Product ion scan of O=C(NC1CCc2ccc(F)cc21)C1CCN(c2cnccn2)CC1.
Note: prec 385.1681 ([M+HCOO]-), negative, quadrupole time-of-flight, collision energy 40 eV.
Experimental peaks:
Intense [>30%] | 94.0415 [C4H4N3-]
Moderate [5-30%] | 98.0613 [C5H8NO-], 162.1052, 339.1624 [C19H20FN4O-]
Ion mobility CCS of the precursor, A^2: 196.9
